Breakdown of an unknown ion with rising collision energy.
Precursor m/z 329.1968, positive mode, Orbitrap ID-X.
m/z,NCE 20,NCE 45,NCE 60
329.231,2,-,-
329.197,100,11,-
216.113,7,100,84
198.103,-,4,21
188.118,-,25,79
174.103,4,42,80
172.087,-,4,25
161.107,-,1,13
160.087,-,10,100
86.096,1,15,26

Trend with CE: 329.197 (C18H25N4O2+) dominant early, 160.087 (C9H10N3+) dominant late.
ADDUCT: [M+H]+
FRAGMENTS: 216.113 C12H14N3O+; 198.103 C12H12N3+; 188.118 C11H14N3+; 174.103 C10H12N3+; 172.087 C10H10N3+; 161.107 C10H13N2+; 160.087 C9H10N3+; 86.096 C5H12N+
FORMULA: C18H24N4O2
SMILES: Cc1cc(C)c(C#N)c(N2CCOC(C(=O)N3CCCCC3)C2)n1
